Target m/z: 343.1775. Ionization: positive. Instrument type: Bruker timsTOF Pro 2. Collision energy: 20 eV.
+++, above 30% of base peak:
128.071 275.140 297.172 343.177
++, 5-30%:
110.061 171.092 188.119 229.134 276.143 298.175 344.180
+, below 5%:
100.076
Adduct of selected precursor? [M+H]+
Monoisotopic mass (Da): 342.1692
Ion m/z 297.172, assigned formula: C17H21N4O+
Name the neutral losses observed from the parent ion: CH2O2 (formic acid (or H2O + CO)) to 297.172
Give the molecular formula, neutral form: C18H22N4O3
What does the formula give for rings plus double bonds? 10
Functional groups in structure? carboxylic acid, amide, tertiary amine, benzene ring, pyrrolidine, pyrazole
Connectivity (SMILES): C1CCC(C(=O)O)N1CC(=O)NCc1ccccc1Cn1cccn1
